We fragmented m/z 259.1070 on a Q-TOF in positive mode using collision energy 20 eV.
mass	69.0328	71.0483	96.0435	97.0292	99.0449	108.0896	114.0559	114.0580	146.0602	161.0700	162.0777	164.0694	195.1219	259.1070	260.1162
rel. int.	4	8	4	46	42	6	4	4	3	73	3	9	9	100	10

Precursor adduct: [M+H]+
Neutral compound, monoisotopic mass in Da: 258.1004
Precursor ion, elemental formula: C14H15N2O3+
Assigned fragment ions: 161.0700 C9H9N2O+, 71.0483 C4H7O+, 69.0328 C4H5O+
What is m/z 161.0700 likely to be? C9H9N2O+
For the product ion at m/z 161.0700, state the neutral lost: C5H6O2
Suggest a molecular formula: C14H14N2O3
What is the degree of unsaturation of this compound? 9
Substructure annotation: benzene ring
Q: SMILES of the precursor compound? c1cc2c(cc1-c1noc(C3CCOC3)n1)CCO2
